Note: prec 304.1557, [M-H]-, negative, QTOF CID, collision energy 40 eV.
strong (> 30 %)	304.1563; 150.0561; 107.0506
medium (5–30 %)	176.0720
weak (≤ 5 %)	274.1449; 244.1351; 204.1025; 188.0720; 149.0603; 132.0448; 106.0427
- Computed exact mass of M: 305.1627
- Candidate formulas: C17H23NO4 (+0.9 ppm), C10H23N7O2S (-1.4 ppm), C14H24FNO5 (-2.9 ppm), C13H19N7O2 (+9.7 ppm); 18 CHNOPSFCl formulas within 10 ppm
- Formula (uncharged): C17H23NO4
- Annotated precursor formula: C17H22NO4-
- SMILES: Cc1ccc(C(=O)NC2CCOC3(CCOCC3)C2)cc1O
